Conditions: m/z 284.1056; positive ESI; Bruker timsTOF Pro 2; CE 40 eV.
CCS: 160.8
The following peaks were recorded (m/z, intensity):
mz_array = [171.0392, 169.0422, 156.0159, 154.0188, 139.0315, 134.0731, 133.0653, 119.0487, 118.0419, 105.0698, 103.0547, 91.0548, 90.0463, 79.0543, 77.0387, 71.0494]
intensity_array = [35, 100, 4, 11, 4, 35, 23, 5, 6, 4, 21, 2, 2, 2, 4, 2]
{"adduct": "[M+H]+", "formula": "C14H18ClNO3", "smiles": "COc1ccc(CCNC(=O)C2CCOC2)c(Cl)c1"}
